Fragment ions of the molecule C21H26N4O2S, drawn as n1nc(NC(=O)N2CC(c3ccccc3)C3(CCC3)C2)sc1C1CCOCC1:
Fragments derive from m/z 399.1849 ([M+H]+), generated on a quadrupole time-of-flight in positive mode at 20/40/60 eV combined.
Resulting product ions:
#m/z;intensidad;asignación
91.055;0.32;C7H7+
128.057;0.11;
129.070;0.31;C10H9+
157.102;0.13;C12H13+
188.144;0.15;C13H18N+
194.039;0.15;C8H8N3OS+
212.049;0.46;
399.186;1.00;C21H27N4O2S+
Collision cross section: 206.1
